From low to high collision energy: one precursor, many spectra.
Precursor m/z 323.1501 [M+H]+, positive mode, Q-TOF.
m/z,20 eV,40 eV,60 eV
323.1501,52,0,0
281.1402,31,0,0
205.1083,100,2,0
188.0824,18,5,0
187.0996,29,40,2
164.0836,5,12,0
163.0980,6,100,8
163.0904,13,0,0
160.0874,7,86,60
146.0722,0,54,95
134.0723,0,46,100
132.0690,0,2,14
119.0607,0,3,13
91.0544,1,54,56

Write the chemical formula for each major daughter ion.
187.0996 C10H11N4+; 163.0980 C8H11N4+; 160.0874 C9H10N3+; 146.0722 C8H8N3+; 132.0690 C8H8N2+; 119.0607 C7H7N2+; 91.0544 C7H7+
Proposed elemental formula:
C18H18N4O2
Predicted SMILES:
CC(=O)Nc1cccc(NCc2noc(Cc3ccccc3)n2)c1
